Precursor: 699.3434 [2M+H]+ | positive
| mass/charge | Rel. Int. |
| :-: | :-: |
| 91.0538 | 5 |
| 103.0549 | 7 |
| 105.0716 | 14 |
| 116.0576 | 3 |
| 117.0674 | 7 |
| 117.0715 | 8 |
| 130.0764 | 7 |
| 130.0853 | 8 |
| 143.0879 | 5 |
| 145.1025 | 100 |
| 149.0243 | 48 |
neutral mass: 349.1678
formula: C22H23NO3
precursor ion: C44H47N2O6+
diagnostic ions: 91.0538 = benzyl/tropylium
rdbe: 12
groups: carboxylic acid, amide, benzene ring
smiles: Cc1ccccc1C1CC(N(C(=O)c2ccc(C(=O)O)cc2)C2CC2)C1
instrument: Bruker timsTOF Pro 2
collision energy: 60 eV
ccs: 278.8
